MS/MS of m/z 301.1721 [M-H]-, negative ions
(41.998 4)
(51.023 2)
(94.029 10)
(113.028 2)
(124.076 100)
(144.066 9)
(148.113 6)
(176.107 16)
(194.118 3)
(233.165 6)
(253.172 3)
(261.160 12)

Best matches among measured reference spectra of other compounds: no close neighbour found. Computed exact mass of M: 302.1806. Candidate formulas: C18H23FN2O (-0.2 ppm), C15H24F2N2O2 (-4.0 ppm), C11H20F2N8 (+4.9 ppm); 8 CHNOPSFCl formulas within 5 ppm. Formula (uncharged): C15H24F2N2O2. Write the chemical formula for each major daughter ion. 261.160 C15H21N2O2-, 176.107 C11H14NO-, 124.076 C7H10NO-. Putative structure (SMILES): CC(C)NC(=O)C1CCCC(NC(=O)C2C(C)C2(F)F)C1. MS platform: Orbitrap ID-X. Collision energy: NCE 30%.
